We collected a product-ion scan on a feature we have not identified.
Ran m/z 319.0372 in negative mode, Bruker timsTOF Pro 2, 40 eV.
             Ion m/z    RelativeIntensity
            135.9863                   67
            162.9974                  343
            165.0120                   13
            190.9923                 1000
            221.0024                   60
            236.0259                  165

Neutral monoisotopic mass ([M-H]-): 319.0372 + 1.0073 = 320.0445 Da
Mass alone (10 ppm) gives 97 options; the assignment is C12H11F3N2O3S, error +0.7 ppm, RDBE 7.
Peak-by-peak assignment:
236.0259 C10H8N2O3S-, loss of C2H2F3
221.0024 C9H5N2O3S-, loss of C3H5F3
190.9923 C8H3N2O2S-, loss of C4H7F3O
162.9974 C7H3N2OS-, loss of C5H7F3O2
Pieces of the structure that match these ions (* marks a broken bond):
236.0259 *Oc1ccc2nc(NC(=O)COC)sc2c1
221.0024 *OCC(=O)Nc1nc2ccc(O*)cc2s1
190.9923 *Oc1ccc2nc(NC(*)=O)sc2c1
162.9974 *Nc1nc2ccc(O*)cc2s1
Identity: 2-methoxy-N-[6-(2,2,2-trifluoroethoxy)-1,3-benzothiazol-2-yl]acetamide, C12H11F3N2O3S, structure COCC(=O)Nc1nc2ccc(OCC(F)(F)F)cc2s1.
